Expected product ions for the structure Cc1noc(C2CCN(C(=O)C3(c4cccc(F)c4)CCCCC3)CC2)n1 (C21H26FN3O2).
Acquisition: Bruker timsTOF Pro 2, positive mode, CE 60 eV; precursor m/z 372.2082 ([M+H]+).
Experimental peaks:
79.0545=20 (C6H7+)
81.0701=52 (C6H9+)
83.0294=41
109.0452=999 (C7H6F+)
115.0547=26 (C9H7+)
135.0612=116 (C9H8F+)
CCS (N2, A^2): 187.6
